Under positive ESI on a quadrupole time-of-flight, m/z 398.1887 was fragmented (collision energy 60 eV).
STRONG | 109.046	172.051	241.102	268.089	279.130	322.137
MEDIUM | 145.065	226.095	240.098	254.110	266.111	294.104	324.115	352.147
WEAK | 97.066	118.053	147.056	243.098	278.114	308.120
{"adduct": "[M+H]+", "formula": "C22H24FN3O3", "name": "N-{2-[(4-fluorophenyl)methyl]-1H-1,3-benzodiazol-5-yl}-4-(methoxymethyl)oxane-4-carboxamide", "smiles": "COCC1(C(=O)Nc2ccc3[nH]c(Cc4ccc(F)cc4)nc3c2)CCOCC1"}
